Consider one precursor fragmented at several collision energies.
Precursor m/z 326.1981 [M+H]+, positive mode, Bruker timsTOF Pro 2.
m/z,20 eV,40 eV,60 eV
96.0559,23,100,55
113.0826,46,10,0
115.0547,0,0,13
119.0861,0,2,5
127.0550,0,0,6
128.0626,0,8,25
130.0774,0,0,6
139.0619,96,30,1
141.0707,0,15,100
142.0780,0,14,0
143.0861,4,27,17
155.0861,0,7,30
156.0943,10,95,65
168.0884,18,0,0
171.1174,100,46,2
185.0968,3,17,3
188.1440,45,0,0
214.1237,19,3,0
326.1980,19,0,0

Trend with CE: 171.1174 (C13H15+) dominant early, 141.0707 (C11H9+) dominant late.
Fragments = 214.1237 C14H16NO+; 188.1440 C13H18N+; 185.0968 C13H13O+; 171.1174 C13H15+; 168.0884 C6H10N5O+; 156.0943 C12H12+; 155.0861 C12H11+; 143.0861 C11H11+
Formula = C18H23N5O
Smiles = Cc1cc(C)cc(C2=CCN(C(=O)NCc3ncn(C)n3)CC2)c1
Name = 4-(3,5-dimethylphenyl)-N-[(1-methyl-1H-1,2,4-triazol-3-yl)methyl]-1,2,3,6-tetrahydropyridine-1-carboxamide
